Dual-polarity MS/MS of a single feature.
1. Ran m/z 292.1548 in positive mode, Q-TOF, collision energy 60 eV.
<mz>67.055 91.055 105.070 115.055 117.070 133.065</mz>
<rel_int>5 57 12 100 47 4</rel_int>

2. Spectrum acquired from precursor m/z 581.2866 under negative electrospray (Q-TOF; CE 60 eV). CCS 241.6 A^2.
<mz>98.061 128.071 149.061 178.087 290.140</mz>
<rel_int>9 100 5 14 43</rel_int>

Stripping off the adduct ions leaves 291.1475 from 292.1548 as [M+H]+; 291.1469 from 581.2866 as [2M-H]-.
State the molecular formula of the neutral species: C16H21NO4
For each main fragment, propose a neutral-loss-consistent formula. from the [M+H]+ precursor, 117.070 C9H9+; 115.055 C9H7+; 105.070 C8H9+; 91.055 C7H7+; 67.055 C5H7+
Proposed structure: O=C(O)C(CNC(=O)C1CCCOC1)Cc1ccccc1
